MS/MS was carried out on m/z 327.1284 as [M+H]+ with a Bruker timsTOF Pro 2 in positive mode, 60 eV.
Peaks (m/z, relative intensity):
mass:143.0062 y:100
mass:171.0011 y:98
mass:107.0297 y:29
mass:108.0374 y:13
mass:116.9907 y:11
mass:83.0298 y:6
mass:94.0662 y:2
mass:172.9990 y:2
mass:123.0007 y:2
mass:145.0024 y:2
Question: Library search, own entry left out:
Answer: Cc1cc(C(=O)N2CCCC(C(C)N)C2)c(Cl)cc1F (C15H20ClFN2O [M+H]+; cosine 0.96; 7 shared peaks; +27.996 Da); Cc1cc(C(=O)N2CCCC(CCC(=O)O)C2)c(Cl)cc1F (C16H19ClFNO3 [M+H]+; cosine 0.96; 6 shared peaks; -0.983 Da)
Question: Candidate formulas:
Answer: C16H20ClFN2O2 (+4.3 ppm), C9H14F4N8O (-4.7 ppm), C19H16F2N2O (-6.0 ppm), C11H20ClF5N2O (+8.3 ppm), C11H23N2O7P (-9.7 ppm); 54 CHNOPSFCl formulas within 10 ppm
Question: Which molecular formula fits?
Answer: C16H20ClFN2O2
Question: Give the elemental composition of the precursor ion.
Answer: C16H21ClFN2O2+
Question: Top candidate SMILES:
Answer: Cc1ccc(C(=O)N2CCC3(CC2)CNCCO3)c(F)c1Cl
